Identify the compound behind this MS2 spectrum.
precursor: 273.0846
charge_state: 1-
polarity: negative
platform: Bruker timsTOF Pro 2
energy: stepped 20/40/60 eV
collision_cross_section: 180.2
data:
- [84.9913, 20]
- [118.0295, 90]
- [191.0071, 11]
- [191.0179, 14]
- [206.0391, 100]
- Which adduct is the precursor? [M-H]-
- Assigned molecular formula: C12H13F3N2O2
- Inferred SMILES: NC1c2ccccc2CC1NC(=O)COC(F)(F)F
